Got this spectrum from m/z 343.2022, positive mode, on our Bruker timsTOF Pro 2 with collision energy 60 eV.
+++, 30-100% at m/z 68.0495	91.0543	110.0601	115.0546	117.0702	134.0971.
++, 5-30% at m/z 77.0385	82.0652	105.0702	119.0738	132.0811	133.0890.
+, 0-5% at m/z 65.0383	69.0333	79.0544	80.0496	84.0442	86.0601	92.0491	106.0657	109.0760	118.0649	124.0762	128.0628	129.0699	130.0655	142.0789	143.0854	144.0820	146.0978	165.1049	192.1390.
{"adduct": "[M+H]+", "neutral_mass": "342.1943", "formula": "C20H26N2O3", "fragments": "134.0971 C9H12N+; 117.0702 C9H9+; 115.0546 C9H7+; 91.0543 C7H7+; 68.0495 C4H6N+", "smiles": "Cc1noc(C)c1CCC(=O)N1C(C)COC(c2ccccc2)C1C", "name": "3-(3,5-dimethyl-1,2-oxazol-4-yl)-1-(3,5-dimethyl-2-phenylmorpholin-4-yl)propan-1-one"}
